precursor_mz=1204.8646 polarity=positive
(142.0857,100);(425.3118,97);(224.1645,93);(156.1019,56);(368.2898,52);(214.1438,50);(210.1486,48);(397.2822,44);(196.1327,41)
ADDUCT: [M+H]+
FORMULA: C62H113N11O12
PRECURSOR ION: C62H114N11O12+
NAME: Dihydrocyclosporin A
SMILES: CCCCC(C)C(O)C1C(=O)NC(CC)C(=O)N(C)CC(=O)N(C)C(CC(C)C)C(=O)NC(C(C)C)C(=O)N(C)C(CC(C)C)C(=O)NC(C)C(=O)NC(C)C(=O)N(C)C(CC(C)C)C(=O)N(C)C(CC(C)C)C(=O)N(C)C(C(C)C)C(=O)N1C
INSTRUMENT: Orbitrap ID-X
COLLISION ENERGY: NCE 20
